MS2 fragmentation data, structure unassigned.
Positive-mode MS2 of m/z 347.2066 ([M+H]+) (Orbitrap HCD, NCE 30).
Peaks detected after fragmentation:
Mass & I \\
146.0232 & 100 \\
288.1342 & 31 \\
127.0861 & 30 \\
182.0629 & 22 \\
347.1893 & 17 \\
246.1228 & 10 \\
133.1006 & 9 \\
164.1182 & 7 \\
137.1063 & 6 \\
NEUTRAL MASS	346.2005
PRECURSOR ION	C18H27N4O3+
FRAGMENTS	288.1342 C15H18N3O3+, 146.0232 C8H4NO2+, 127.0861 C6H11N2O+
FORMULA	C18H26N4O3
RDBE	8
GROUPS	amide, urea, benzene ring
SMILES	CC(=O)N1CCCN(C(=O)Nc2ccc(C(=O)NC(C)C)cc2)CC1
